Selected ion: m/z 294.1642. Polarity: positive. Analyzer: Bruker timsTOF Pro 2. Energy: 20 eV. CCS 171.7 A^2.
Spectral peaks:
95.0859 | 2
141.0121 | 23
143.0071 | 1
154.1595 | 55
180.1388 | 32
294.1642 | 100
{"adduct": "[M+H]+", "neutral_mass": "293.1562", "precursor_ion": "C15H24N3OS+", "fragments": "180.1388 C11H18NO+, 154.1595 C10H20N+, 141.0121 C5H5N2OS+", "formula": "C15H23N3OS", "rdbe": "6", "groups": "urea; piperidine; thiazole", "smiles": "Cc1csc(NC(=O)N2CCCC3(CCCCC3)C2)n1"}
